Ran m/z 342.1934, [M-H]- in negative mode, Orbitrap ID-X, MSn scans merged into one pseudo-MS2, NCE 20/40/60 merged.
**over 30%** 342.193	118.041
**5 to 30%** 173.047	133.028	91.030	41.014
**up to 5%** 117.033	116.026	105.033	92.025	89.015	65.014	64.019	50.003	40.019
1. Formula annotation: C18H25N5O2
2. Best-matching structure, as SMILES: O=C(NCC1(N2CCCCC2)CCOCC1)c1ccc2[nH]cnc2n1
